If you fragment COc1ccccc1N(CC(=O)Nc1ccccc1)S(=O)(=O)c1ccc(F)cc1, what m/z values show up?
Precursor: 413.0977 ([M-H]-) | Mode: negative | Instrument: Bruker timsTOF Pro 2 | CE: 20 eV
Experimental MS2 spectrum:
strong (>30%): 413.0982 280.0450 198.0929
medium (5-30%): 158.9926 250.0349 183.0699
weak (<5%): 193.0770
